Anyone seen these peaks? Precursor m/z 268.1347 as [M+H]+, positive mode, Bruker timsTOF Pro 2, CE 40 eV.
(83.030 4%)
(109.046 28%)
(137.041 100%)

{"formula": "C14H18FNO3", "fragments": "137.041 C8H6FO+, 109.046 C7H6F+", "smiles": "CCC(C)N(CC(=O)O)C(=O)c1ccc(C)cc1F", "name": "2-[N-(butan-2-yl)-1-(2-fluoro-4-methylphenyl)formamido]acetic acid"}
